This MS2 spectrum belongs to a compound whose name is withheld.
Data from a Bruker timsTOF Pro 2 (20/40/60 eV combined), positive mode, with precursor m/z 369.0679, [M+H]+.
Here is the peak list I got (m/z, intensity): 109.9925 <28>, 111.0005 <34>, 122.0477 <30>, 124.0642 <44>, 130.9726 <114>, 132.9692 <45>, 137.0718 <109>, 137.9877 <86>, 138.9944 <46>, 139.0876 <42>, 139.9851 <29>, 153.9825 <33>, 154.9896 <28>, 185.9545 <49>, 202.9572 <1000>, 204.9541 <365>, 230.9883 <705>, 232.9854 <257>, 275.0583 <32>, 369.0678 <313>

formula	C16H17ClN2O4S
smiles	CCS(=O)(=O)c1ccc(Cl)cc1C(=O)N(C)c1ccc(OC)nc1
